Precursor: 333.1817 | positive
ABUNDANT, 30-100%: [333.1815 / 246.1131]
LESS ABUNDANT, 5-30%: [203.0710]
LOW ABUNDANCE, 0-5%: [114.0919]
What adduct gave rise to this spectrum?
[M+H]+
So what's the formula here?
C18H24N2O4
Precursor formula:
C18H25N2O4+
Fragment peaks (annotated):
246.1131 C14H16NO3+, 203.0710 C12H11O3+
Write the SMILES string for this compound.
CCOc1ccc2c(c1)C=C(C(=O)NCCN1CCOCC1)CO2
What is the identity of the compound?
6-ethoxy-N-[2-(morpholin-4-yl)ethyl]-2H-chromene-3-carboxamide
MS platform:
Bruker timsTOF Pro 2
Collision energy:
20 eV
Collision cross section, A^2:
188.3
